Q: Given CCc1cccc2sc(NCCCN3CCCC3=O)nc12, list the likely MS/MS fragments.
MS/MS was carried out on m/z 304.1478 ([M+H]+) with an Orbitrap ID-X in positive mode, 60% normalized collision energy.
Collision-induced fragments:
69.0332 6 C4H5O+
70.0649 20 C4H8N+
84.0809 6 C5H10N+
98.0597 100 C5H8NO+
98.0966 34 C6H12N+
126.0910 45 C7H12NO+
258.1061 2 C14H16N3S+
286.1376 4 C16H20N3S+
